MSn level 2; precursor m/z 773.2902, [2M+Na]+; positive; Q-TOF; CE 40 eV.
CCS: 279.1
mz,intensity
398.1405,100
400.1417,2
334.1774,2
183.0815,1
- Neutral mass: 375.1504
- Predicted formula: C20H25NO4S
- Assign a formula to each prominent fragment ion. 398.1405 C20H25NNaO4S+
- Candidate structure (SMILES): CC(C(=O)NC(C)(C)C)S(=O)(=O)Cc1ccccc1Oc1ccccc1
